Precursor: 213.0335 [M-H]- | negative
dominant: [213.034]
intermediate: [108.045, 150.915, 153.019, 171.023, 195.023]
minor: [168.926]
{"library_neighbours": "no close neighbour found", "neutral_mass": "214.0412", "candidate_formulas": "C7H12ClFO4 (-0.2 ppm), C6H12FO5P (+0.6 ppm), C11H6F4 (+1.0 ppm), C6H12F2N2S2 (-1.0 ppm), C8H10N2O3S (-2.0 ppm); 9 CHNOPSFCl formulas within 5 ppm", "formula": "C8H10N2O3S", "fragments": "195.023 C8H7N2O2S-, 171.023 C6H7N2O2S-", "class": "Benzenesulfonamides", "smiles": "CC(=O)NS(=O)(=O)c1ccc(N)cc1", "name": "sulfacetamide", "instrument": "Orbitrap ID-X", "collision_energy": "NCE 20"}
